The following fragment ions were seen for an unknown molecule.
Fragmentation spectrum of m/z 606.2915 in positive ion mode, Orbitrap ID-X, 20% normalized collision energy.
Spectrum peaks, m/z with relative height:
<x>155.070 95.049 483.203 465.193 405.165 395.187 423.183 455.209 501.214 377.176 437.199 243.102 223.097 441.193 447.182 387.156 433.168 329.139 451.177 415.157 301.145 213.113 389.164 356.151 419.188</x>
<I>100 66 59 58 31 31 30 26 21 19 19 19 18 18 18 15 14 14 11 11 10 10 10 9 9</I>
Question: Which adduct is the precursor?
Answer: [M+NH4]+
Question: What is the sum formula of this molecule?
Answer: C31H40O11
Question: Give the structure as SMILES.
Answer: COC(=O)C(O)C1C(C)(C)C(OC(=O)C(C)C)C2(O)C(=O)C1(C)C1CCC3(C)C(c4ccoc4)OC(=O)CC3C13OC23
